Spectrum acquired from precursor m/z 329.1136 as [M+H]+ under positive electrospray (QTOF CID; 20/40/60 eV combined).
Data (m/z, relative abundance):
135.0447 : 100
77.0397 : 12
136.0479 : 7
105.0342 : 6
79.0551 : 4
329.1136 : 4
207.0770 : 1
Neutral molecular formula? C17H16N2O5
Structure, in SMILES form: C(NC(=O)Cc1cccc([N+](=O)[O-])c1C)c1cccc2c1OCO2
